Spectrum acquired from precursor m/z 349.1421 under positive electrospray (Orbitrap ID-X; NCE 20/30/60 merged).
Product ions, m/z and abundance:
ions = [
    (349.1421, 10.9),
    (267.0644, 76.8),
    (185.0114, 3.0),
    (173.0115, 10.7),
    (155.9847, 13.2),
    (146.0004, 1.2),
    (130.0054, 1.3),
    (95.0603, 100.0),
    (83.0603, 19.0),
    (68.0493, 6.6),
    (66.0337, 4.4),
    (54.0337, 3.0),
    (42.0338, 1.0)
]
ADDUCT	[M+H]+
NEUTRAL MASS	348.1353
FORMULA	C17H21ClN4O2
RDBE	9
NAME	5-chloro-6-(cyclohexyloxy)-N-[(3-methyl-1H-pyrazol-4-yl)methyl]pyridine-3-carboxamide
SMILES	Cc1[nH]ncc1CNC(=O)c1cnc(OC2CCCCC2)c(Cl)c1
